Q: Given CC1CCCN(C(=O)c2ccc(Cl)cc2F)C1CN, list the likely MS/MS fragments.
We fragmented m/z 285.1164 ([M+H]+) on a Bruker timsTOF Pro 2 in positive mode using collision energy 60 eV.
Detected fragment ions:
strong (>30%): 128.9906 [C6H3ClF+] 156.9870 [C7H3ClFO+]
medium (5-30%): 108.9843 [C6H2Cl+]
weak (<5%): 74.0156 [C6H2+]
CCS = 166.1
